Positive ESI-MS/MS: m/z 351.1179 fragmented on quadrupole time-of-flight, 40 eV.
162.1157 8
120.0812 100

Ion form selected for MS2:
[M+H]+
Neutral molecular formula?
C17H19FN2O3S
So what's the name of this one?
1-(5-fluoro-2-methoxybenzenesulfonyl)-4-phenylpiperazine
Give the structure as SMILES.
COc1ccc(F)cc1S(=O)(=O)N1CCN(c2ccccc2)CC1
